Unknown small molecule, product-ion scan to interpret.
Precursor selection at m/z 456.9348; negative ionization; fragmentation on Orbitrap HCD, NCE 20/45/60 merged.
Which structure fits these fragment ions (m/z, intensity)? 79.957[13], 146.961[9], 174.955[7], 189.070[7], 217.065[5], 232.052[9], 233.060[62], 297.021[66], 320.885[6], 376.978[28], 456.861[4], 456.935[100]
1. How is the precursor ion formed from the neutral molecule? [M-H]-
2. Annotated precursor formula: C16H9O10S3-
3. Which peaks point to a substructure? 79.957 = SO3 radical anion
4. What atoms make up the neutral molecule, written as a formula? C16H10O10S3
5. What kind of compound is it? Benzenoids / Pyrenes
6. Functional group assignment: phenol; sulfonic acid; benzene ring
7. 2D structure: O=S(=O)(O)c1cc(O)c2ccc3c(S(=O)(=O)O)cc(S(=O)(=O)O)c4ccc1c2c34
8. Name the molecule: 8-Hydroxypyrene-1,3,6-trisulfonic acid
